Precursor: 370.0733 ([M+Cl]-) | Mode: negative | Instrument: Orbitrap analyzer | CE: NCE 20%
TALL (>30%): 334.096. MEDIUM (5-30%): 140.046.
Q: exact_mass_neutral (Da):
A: 335.1037
Q: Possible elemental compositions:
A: C11H15F2N5O5 (-0.7 ppm), C16H18ClN3O3 (+0.7 ppm), C10H21F3N3O2PS (-1.6 ppm), C8H16F3N5O6 (-4.1 ppm), C14H22FNO3S2 (+4.1 ppm); 34 CHNOPSFCl formulas within 5 ppm
Q: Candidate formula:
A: C16H18ClN3O3
Q: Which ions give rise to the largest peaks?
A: 334.096 C16H17ClN3O3-; 140.046 C5H6N3O2-
Q: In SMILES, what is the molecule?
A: CCCC(C(=O)NCc1cc(=O)[nH]c(=O)[nH]1)c1ccc(Cl)cc1
